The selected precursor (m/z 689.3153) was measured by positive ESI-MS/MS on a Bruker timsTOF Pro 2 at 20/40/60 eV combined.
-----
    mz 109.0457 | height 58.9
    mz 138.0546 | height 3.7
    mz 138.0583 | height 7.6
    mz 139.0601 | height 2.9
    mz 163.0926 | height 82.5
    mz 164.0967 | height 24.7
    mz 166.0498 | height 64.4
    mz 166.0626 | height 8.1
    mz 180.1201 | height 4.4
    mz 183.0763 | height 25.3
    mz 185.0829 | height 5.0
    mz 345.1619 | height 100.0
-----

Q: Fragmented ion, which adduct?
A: [2M+H]+
Q: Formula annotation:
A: C19H21FN2O3
Q: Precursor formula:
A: C38H43F2N4O6+
Q: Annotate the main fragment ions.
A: 183.0763 C8H11N2O3+, 166.0498 C8H8NO3+, 138.0546 C7H8NO2+
Q: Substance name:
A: N-[cyclobutyl(4-fluorophenyl)methyl]-2-[(furan-3-yl)formamido]propanamide
Q: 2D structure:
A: CC(NC(=O)c1ccoc1)C(=O)NC(c1ccc(F)cc1)C1CCC1
